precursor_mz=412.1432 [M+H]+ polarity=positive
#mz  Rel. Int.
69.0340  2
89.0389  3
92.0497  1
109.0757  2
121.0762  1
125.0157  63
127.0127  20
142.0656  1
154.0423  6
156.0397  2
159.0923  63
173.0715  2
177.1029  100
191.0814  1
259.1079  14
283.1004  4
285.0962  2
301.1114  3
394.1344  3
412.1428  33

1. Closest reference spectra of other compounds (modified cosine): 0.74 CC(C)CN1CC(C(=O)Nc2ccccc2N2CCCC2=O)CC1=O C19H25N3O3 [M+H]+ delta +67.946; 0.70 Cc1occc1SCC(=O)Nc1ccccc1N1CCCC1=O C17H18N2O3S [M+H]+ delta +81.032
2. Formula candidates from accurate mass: C22H22ClN3O3 (+2.3 ppm), C12H20ClF2N9O3 (+3.3 ppm), C15H26F5NO2S2 (+8.3 ppm), C13H21F3N7O3P (-8.8 ppm); 164 CHNOPSFCl formulas within 10 ppm
3. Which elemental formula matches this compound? C22H22ClN3O3
4. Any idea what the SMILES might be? O=C(Nc1ccccc1N1CCCC1=O)C1CC(=O)N(Cc2ccccc2Cl)C1
5. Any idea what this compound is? 1-[(2-chlorophenyl)methyl]-5-oxo-N-[2-(2-oxopyrrolidin-1-yl)phenyl]pyrrolidine-3-carboxamide
6. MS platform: Bruker timsTOF Pro 2
7. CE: 20/40/60 eV combined
8. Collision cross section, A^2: 188.3
